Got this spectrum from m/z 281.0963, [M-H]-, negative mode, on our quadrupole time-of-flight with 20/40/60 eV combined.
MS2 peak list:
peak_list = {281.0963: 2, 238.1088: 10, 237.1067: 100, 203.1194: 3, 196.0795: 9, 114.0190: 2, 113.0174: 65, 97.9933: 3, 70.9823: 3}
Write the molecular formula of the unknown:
C13H18N2O3S
What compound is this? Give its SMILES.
CC1(C)C(C(=O)NCc2nc(C(=O)O)cs2)C1(C)C
